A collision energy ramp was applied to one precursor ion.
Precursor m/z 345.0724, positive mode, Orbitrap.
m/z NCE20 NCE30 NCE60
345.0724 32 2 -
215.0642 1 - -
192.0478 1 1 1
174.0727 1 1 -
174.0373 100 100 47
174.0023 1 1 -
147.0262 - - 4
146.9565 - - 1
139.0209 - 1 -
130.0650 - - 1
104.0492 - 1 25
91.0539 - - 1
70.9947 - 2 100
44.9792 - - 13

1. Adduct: [M+H]+
2. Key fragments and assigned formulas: 174.0373 C10H8NS+
3. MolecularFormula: C17H16N2O2S2
4. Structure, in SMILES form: Cc1ccc(S(=O)(=O)NCc2csc(-c3ccccc3)n2)cc1
